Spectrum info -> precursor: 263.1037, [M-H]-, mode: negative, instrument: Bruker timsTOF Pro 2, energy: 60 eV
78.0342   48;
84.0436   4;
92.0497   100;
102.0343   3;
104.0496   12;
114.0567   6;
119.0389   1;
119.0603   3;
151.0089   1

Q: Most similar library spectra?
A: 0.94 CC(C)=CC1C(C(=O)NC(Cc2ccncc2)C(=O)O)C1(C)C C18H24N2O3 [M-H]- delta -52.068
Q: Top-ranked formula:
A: C13H16N2O4
Q: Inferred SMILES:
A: O=C(NC(Cc1ccncc1)C(=O)O)C1CCOC1
